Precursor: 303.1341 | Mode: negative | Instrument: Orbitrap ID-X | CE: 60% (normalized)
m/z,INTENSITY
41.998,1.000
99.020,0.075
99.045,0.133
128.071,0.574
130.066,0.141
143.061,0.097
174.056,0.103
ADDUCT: [M-H]-
NEUTRAL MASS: 304.1423
CANDIDATE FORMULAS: C11H21ClN6O2 (-0.2 ppm), C12H24F3O3P (-0.5 ppm), C13H24ClF3O2 (-1.0 ppm), C16H20N2O4 (-3.1 ppm), C8H22ClFN6O3 (-4.0 ppm); 15 CHNOPSFCl formulas within 5 ppm
FORMULA: C16H20N2O4
PRECURSOR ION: C16H19N2O4-
DIAGNOSTIC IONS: 41.998 = cyanate
RDBE: 8
GROUPS: carboxylic acid; amide; benzene ring
SMILES: Cc1cccc(C(=O)NCC(=O)NCC2(C(=O)O)CCC2)c1
